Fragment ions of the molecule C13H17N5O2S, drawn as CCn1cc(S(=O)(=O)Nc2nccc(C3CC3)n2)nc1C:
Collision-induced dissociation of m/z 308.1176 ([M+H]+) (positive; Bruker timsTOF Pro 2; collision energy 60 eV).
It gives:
> 30 %: [134.0715	117.0448	111.0926	109.0766	83.0600	81.0445	80.0369	68.0495]
5–30 %: [92.0499	82.0644	74.0052	66.0348]
Ion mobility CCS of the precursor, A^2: 171.6
